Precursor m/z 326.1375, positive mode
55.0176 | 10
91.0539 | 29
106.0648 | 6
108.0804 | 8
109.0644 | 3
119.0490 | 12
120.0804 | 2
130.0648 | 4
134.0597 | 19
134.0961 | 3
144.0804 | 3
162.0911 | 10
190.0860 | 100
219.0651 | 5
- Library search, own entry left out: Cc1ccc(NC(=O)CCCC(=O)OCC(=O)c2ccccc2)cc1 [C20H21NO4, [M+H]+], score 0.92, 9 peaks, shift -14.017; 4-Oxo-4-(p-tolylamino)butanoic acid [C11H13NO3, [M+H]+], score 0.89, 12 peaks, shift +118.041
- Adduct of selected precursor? [M+H]+
- Formula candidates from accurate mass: C7H19F4N7OS (-1.7 ppm), C9H17F2N7O4 (-2.4 ppm), C19H19NO4 (-3.6 ppm); 25 CHNOPSFCl formulas within 5 ppm
- What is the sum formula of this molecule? C19H19NO4
- Determine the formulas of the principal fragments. 190.0860 C11H12NO2+, 134.0597 C8H8NO+, 91.0539 C7H7+
- Substructure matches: ester, amide, ketone, benzene ring
- Best-matching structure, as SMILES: Cc1ccccc1NC(=O)CCC(=O)OCC(=O)c1ccccc1
- Which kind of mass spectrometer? Orbitrap ID-X
- Which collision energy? merged NCE 15/20/60
